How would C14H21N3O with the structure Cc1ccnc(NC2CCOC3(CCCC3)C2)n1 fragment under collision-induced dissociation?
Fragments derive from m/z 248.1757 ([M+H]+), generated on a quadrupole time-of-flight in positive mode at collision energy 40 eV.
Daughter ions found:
	(77.040 7%) [C6H5+]
	(79.055 11%) [C6H7+]
	(93.045 16%) [C5H5N2+]
	(93.071 11%) [C7H9+]
	(95.086 11%) [C7H11+]
	(110.072 46%) [C5H8N3+]
	(136.088 100%) [C7H10N3+]
	(148.088 95%) [C8H10N3+]
CCS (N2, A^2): 156.6
